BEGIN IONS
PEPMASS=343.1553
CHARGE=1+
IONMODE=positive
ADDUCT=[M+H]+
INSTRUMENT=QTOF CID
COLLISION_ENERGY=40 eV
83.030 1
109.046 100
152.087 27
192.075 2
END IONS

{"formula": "C16H18F4N4", "fragments": "152.087 C9H11FN+; 109.046 C7H6F+", "groups": "tertiary amine; benzene ring; trifluoromethyl; aryl fluoride", "smiles": "CN(Cc1ccccc1F)Cc1nnc2n1CCCC2C(F)(F)F"}
